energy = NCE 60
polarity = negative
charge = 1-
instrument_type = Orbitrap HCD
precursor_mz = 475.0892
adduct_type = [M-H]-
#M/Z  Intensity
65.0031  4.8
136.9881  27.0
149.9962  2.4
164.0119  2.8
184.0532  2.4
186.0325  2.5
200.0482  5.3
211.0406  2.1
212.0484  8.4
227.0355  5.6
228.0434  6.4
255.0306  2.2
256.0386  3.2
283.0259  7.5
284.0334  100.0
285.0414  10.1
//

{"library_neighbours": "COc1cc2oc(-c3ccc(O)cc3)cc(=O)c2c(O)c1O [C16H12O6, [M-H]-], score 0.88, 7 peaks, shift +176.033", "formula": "C22H20O12", "precursor_ion": "C22H19O12-", "fragments": "285.0414 C15H9O6-; 284.0334 C15H8O6-; 283.0259 C15H7O6-; 136.9881 C6HO4-; 65.0031 C4HO-", "name": "Scutellarin methylester", "smiles": "O=C(OC)C1OC(Oc2cc3oc(-c4ccc(O)cc4)cc(=O)c3c(O)c2O)C(O)C(O)C1O", "reported_from": "Scoparia dulcis"}
